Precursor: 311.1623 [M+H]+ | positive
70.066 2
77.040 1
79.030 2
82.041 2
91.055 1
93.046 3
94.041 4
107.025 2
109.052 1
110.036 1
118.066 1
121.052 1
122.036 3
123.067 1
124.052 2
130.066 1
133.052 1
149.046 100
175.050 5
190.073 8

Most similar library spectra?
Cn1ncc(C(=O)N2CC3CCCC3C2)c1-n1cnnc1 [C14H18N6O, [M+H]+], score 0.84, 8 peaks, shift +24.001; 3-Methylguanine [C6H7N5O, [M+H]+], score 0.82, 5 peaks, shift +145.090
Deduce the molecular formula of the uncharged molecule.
C16H18N6O
Which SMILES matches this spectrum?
Cn1ncc2c(=O)[nH]c(N3CCC(Nc4ccccc4)C3)nc21
Any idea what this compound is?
1-methyl-6-[3-(phenylamino)pyrrolidin-1-yl]-1H,4H,5H-pyrazolo[3,4-d]pyrimidin-4-one
Which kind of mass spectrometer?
Bruker timsTOF Pro 2
CE:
60 eV
Collision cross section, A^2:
175.4
